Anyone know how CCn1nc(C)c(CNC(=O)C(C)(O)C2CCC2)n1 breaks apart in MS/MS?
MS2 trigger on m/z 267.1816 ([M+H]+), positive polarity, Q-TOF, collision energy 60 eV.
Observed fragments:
strong (>30%): 96.0559 [C4H6N3+] 124.0875 [C6H10N3+]
medium (5-30%): 79.0539 [C6H7+] 81.0703 [C6H9+]
weak (<5%): 77.0388
CCS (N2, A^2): 163.4
